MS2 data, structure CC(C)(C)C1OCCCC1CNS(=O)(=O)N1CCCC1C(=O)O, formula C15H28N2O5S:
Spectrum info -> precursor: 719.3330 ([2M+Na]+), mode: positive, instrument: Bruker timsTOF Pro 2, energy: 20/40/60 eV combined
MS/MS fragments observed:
138.053	11
172.004	6
194.153	4
371.161	100
719.330	2
CCS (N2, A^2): 260.9
